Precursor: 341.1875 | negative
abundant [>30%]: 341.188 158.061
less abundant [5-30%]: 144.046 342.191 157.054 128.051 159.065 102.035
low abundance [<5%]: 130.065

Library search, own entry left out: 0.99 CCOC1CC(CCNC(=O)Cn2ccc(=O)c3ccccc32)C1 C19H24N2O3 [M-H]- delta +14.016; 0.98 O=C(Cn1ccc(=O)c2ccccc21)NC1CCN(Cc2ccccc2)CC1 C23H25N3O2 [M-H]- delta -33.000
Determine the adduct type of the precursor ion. [M-H]-
Formula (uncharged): C20H26N2O3
What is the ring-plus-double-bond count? 9
Anyone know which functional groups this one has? amide, benzene ring, pyridine
Which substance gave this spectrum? N-{[(2S,3R)-2-tert-butyloxolan-3-yl]methyl}-2-(4-oxo-1,4-dihydroquinolin-1-yl)acetamide
Putative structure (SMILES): CC(C)(C)C1OCCC1CNC(=O)Cn1ccc(=O)c2ccccc21
Instrument: Bruker timsTOF Pro 2
Collision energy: 20/40/60 eV combined
Collision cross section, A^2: 186.8
